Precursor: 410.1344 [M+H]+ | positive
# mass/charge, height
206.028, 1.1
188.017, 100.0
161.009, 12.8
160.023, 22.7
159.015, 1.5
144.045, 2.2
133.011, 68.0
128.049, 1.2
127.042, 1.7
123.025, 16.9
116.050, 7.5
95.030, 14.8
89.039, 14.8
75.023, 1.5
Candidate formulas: C11H17F2N9O6 (+0.3 ppm), C14H25ClN5O5P (-2.6 ppm), C22H20FN3O2S (+2.7 ppm); 173 CHNOPSFCl formulas within 10 ppm. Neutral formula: C22H20FN3O2S. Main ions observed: 123.025 C7H4FO+; 116.050 C8H6N+; 95.030 C6H4F+. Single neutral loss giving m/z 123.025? C15H17N3OS. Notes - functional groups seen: amide; benzene ring; thiazole; aryl fluoride. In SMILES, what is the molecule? O=C(c1cccc(F)c1)N1CCCN(C(=O)c2ncsc2-c2ccccc2)CC1. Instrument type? Bruker timsTOF Pro 2. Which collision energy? 60 eV. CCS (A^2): 193.8.
